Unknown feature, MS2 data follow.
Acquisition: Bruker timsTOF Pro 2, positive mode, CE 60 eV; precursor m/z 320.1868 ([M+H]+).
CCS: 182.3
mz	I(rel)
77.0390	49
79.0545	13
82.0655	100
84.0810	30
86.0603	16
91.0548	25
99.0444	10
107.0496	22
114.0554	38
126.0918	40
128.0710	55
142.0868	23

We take [M+H]+, so the intact neutral weighs 320.1868 - 1.0073 = 319.1795 Da.
Even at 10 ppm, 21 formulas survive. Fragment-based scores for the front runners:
C11H25N7O2S +1.5 ppm, 100%
C18H25NO4 +3.7 ppm, 100%
C12H26N5O3P +6.9 ppm, 100%
Candidate C18H25NO4 preferred (+3.7 ppm, RDBE 7); candidates such as C11H25N7O2S achieve the same coverage only with more heteroatom kinds.
The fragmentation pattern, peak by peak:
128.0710 C6H10NO2+, loss of C12H16O2
126.0918 C7H12NO+, loss of C11H14O3
114.0554 C5H8NO2+, loss of C13H18O2
82.0655 C5H8N+, loss of C13H18O4
77.0390 C6H5+, loss of C12H21NO4; phenyl
Output: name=1-[2-(2-tert-butylphenoxy)acetyl]piperidine-4-carboxylic acid; formula=C18H25NO4; smiles=CC(C)(C)c1ccccc1OCC(=O)N1CCC(C(=O)O)CC1
